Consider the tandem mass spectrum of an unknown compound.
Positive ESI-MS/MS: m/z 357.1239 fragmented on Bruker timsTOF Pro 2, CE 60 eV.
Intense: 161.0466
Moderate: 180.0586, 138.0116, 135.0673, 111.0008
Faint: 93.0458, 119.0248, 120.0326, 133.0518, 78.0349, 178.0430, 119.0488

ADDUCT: [M+H]+
FORMULA: C17H17ClN6O
SMILES: O=C(Nc1nc2ccccn2n1)NC1CCN(c2cccc(Cl)c2)C1
